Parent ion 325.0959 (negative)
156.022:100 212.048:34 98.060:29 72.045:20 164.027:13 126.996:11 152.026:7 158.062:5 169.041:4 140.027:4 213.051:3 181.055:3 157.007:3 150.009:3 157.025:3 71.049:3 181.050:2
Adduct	[M-H]-
Candidate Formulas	C15H19ClN2O4 (-0.5 ppm), C11H20FN2O6P (-3.4 ppm), C16H15ClN6 (-4.6 ppm), C14H22ClF2O2P (+5.4 ppm), C10H19FN4O5S (-8.7 ppm); 64 CHNOPSFCl formulas within 10 ppm
Formula	C15H19ClN2O4
Fragments	212.048 C10H11ClNO2-; 181.055 C9H10ClN2-; 164.027 C9H7ClN-; 158.062 C10H8NO-; 152.026 C8H7ClN-; 140.027 C7H7ClN-; 98.060 C5H8NO-; 72.045 C3H6NO-
Smiles	CC(C(=O)O)C(=O)NCc1cc(Cl)ccc1N1CCOCC1
Instrument	Bruker timsTOF Pro 2
Collision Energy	40 eV
Ccs	187.3
